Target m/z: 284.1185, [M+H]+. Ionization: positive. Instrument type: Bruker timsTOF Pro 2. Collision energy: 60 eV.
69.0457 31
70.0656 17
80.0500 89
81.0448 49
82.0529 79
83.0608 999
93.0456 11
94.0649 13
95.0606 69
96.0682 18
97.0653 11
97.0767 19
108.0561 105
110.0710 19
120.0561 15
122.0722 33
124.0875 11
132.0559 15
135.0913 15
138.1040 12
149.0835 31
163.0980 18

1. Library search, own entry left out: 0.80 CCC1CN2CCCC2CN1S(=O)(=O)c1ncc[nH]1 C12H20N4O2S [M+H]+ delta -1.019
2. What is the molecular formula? C11H17N5O2S
3. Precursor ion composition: C11H18N5O2S+
4. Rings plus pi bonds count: 6
5. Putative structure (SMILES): CC(C)c1nn(C)cc1NS(=O)(=O)c1cn(C)cn1
